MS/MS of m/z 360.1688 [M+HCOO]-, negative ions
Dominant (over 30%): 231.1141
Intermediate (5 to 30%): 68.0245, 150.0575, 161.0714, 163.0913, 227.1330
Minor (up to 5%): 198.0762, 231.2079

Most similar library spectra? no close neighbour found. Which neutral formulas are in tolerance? C16H21N5O2 (+3.4 ppm), C13H25N5O2S (-7.3 ppm), C13H27F2NO3S (+8.3 ppm); 23 CHNOPSFCl formulas within 10 ppm. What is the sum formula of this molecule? C16H21N5O2. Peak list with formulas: 231.1141 C13H15N2O2-; 161.0714 C9H9N2O-; 68.0245 C2H2N3-. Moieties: amide, alcohol, pyridine, piperidine. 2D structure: CCc1cncc(C(=O)N2CCCC(O)(Cn3ccnn3)C2)c1. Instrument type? Bruker timsTOF Pro 2. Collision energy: 40 eV. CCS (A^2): 181.3.
